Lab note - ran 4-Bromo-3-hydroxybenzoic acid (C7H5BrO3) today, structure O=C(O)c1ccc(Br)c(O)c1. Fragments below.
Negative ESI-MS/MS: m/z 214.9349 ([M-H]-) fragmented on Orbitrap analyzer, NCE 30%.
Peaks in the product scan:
78.919	100	Br-
170.945	13	C6H4BrO-
214.935	8	C7H4BrO3-
91.019	6	C6H3O-
